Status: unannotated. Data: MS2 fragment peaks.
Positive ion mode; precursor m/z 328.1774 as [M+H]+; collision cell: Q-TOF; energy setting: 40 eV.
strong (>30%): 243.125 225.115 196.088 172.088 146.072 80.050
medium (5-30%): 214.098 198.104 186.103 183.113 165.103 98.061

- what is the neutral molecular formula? C17H21N5O2
- Proposed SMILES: N1(CC(=O)NC2CC2)CC(O)CC1c1n[nH]c(-c2ccccc2)n1
